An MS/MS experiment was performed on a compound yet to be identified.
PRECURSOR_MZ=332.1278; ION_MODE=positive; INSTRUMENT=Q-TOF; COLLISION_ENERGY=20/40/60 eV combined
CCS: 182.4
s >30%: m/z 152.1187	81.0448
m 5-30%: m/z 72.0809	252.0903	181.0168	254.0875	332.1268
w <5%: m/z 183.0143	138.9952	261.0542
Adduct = [M+H]+
Neutral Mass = 331.1200
Precursor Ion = C16H19ClN5O+
Fragments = 252.0903 C12H15ClN3O+; 181.0168 C8H6ClN2O+; 152.1187 C8H14N3+; 81.0448 C4H5N2+; 72.0809 C4H10N+
Formula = C16H18ClN5O
Rdbe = 10
Groups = tertiary amine; benzene ring; imidazole; aryl chloride
Smiles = C(C)(C)N(Cc1c[nH]cn1)Cc1nnc(-c2ccccc2Cl)o1
